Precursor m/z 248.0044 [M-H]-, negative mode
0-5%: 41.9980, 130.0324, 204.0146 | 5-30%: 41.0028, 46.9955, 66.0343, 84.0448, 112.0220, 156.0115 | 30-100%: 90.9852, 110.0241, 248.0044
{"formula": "C8H11NO4S2", "fragments": "156.0115 C6H6NO2S-; 112.0220 C5H6NS-; 110.0241 C5H4NO2-; 90.9852 C2H3O2S-; 84.0448 C4H6NO-; 66.0343 C4H4N-; 46.9955 CH3S-; 41.0028 C2HO-", "class": "Carboxylic acids and derivatives / Amino acids, peptides, and analogues", "smiles": "O=C(O)CSCC(=O)NC1CCSC1=O", "name": "Erdosteine", "instrument": "Orbitrap ID-X", "collision_energy": "NCE 15/20/60 merged"}
